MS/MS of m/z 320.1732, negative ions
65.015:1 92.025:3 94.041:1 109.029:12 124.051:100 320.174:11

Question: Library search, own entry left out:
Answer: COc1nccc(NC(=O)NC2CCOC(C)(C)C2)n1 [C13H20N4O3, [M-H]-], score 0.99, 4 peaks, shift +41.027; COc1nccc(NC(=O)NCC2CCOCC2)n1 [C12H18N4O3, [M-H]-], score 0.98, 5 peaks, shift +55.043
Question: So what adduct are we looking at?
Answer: [M-H]-
Question: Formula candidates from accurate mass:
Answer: C15H23N5O3 (+1.2 ppm), C15H31NO2S2 (+2.7 ppm), C13H28N3O4P (-3.9 ppm), C15H23F4N3 (-7.3 ppm), C13H22F3N5O (+8.8 ppm); 16 CHNOPSFCl formulas within 10 ppm
Question: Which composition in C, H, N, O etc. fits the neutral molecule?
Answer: C15H23N5O3
Question: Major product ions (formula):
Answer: 124.051 C5H6N3O-
Question: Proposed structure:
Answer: COc1nccc(NC(=O)NCC2(C(=O)N(C)C)CCCC2)n1
Question: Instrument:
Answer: Bruker timsTOF Pro 2
Question: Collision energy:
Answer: stepped 20/40/60 eV
Question: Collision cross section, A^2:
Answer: 179.2
